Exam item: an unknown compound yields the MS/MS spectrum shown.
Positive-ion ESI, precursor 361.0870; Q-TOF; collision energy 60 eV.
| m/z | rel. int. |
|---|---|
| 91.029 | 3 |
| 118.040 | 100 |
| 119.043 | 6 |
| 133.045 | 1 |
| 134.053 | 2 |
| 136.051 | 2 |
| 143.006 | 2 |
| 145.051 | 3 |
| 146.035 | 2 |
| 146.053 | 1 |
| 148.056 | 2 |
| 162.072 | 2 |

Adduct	[M+H]+
Fragments	118.040 C6H4N3+
Formula	C17H14ClFN4O2
Smiles	c1(F)ccc(C2CN(C(=O)c3ccc4nc[nH]c4n3)CCO2)c(Cl)c1
